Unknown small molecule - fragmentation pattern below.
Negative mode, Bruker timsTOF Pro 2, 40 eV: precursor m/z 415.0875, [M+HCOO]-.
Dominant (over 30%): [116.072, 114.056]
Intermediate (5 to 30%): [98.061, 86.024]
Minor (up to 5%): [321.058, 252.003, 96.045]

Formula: C16H23BrN2O3
Smiles: CC(CCc1ccc(Br)cc1)NC(=O)N1CC(O)CC1CO
